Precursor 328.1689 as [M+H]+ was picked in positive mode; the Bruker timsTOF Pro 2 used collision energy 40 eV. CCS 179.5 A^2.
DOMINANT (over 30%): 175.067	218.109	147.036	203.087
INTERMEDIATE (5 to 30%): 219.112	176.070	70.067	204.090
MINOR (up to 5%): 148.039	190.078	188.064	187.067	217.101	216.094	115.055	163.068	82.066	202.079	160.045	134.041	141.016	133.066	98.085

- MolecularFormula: C16H18FN7
- Compound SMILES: N#Cc1ccc(N2CCN(Cc3nnnn3C3CC3)CC2)c(F)c1
